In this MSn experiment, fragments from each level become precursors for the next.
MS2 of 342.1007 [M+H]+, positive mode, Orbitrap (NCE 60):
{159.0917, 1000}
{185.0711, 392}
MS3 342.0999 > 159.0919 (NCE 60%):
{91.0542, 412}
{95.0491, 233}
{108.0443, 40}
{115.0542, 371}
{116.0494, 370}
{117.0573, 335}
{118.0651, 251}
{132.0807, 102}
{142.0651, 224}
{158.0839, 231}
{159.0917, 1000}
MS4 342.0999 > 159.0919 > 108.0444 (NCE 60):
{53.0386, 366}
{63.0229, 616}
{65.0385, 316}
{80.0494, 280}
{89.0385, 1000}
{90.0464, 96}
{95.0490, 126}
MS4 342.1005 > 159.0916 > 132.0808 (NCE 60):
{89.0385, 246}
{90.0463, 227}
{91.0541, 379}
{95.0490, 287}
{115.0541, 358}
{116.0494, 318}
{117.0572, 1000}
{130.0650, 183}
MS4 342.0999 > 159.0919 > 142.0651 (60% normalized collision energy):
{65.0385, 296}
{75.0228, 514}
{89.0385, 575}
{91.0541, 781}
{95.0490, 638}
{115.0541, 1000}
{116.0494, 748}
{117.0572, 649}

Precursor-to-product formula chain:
C18H17ClN3O2+ -(C8H6ClNO2)-> C10H11N2+ -(CHN)-> C9H10N+
C18H17ClN3O2+ -(C8H6ClNO2)-> C10H11N2+ -(H3N)-> C10H8N+
Formula: C18H16ClN3O2. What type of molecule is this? Organoheterocyclic compounds / Quinolines and derivatives. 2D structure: COc1ccc(Cl)cc1NC(=O)Nc1cc(C)nc2ccccc12.
